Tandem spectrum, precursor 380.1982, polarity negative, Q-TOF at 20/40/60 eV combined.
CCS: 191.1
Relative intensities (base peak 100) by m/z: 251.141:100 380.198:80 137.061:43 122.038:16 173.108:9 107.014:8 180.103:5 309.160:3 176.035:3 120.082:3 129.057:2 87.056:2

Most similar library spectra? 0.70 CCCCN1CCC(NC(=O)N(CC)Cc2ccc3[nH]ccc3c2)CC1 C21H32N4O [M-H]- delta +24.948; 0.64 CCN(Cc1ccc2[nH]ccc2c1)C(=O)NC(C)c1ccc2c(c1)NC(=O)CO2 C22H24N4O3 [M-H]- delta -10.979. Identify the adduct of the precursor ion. [M-H]-. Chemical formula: C22H27N3O3. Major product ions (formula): 251.141 C13H19N2O3-; 180.103 C10H14NO2-; 173.108 C11H13N2-; 137.061 C8H9O2-. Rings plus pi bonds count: 11. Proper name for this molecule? 1-[1-(3,4-dimethoxyphenyl)ethyl]-3-ethyl-3-[(1H-indol-5-yl)methyl]urea. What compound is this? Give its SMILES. c1cc(OC)c(OC)cc1C(C)NC(=O)N(CC)Cc1ccc2[nH]ccc2c1.
